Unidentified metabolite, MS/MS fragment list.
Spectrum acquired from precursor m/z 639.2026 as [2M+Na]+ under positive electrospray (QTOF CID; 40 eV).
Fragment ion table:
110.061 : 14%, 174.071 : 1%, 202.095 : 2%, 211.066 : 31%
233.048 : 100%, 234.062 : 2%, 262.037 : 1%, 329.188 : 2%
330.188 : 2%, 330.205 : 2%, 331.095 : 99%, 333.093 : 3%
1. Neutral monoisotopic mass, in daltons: 308.1055
2. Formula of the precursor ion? C24H32N12NaO4S2+
3. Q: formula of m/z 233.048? C8H10N4NaOS+
4. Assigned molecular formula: C12H16N6O2S
5. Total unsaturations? 8
6. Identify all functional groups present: amide, tertiary amine, pyrrolidine
7. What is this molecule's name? 2-[2-(5-ethyl-1,2,4-oxadiazol-3-yl)pyrrolidin-1-yl]-N-(1,3,4-thiadiazol-2-yl)acetamide
8. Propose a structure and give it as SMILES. CCc1nc(C2CCCN2CC(=O)Nc2nncs2)no1
